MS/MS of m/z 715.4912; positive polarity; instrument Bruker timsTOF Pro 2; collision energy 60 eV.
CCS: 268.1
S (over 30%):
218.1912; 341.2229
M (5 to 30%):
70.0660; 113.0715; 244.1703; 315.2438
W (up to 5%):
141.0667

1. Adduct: [2M+H]+
2. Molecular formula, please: C21H31N3O2
3. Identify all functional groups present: amide, urea, benzene ring, piperidine, pyrrolidine
4. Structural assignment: C1CN(C(=O)C2CCCN2C(N)=O)CCC1c1ccc(C(C)(C)C)cc1
5. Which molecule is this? (2S)-2-[4-(4-tert-butylphenyl)piperidine-1-carbonyl]pyrrolidine-1-carboxamide
